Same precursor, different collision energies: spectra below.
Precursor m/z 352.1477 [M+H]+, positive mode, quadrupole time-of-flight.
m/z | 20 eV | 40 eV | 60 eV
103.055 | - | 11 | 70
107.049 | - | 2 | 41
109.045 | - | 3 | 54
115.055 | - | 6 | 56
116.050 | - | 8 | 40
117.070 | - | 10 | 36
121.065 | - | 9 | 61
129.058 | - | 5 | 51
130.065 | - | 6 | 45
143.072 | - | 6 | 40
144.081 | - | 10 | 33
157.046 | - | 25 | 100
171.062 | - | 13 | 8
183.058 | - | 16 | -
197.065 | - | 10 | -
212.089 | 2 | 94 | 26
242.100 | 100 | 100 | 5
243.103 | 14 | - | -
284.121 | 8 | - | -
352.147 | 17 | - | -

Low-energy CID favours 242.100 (C12H14F2NO2+), whereas high-energy CID favours 157.046 (C8H7F2O+).
State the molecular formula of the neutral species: C17H19F2N3O3. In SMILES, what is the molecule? FC(F)Oc1cccc(C2CN(Cc3noc(C4CC4)n3)CCO2)c1. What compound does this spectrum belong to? 4-[(5-cyclopropyl-1,2,4-oxadiazol-3-yl)methyl]-2-[3-(difluoromethoxy)phenyl]morpholine.
